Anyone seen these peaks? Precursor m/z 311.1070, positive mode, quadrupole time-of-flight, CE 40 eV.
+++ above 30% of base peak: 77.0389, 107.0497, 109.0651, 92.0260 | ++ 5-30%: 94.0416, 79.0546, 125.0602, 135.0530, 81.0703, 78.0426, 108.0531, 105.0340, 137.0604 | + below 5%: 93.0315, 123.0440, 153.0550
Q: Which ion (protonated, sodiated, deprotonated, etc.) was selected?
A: [M+H]+
Q: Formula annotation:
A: C14H18N2O4S
Q: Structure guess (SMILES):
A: CC(C)c1nccn1S(=O)(=O)c1cc(OC)ccc1OC
